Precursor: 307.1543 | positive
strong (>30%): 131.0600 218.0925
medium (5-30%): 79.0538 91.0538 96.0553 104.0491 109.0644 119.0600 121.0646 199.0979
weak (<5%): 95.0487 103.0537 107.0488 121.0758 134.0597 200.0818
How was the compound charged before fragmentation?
[M+H]+
Composition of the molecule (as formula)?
C18H18N4O
Enter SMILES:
Cc1ccc(-n2nc(C(=O)N(C)c3ccccc3)nc2C)cc1
Which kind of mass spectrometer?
Orbitrap ID-X
Energy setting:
NCE 60%
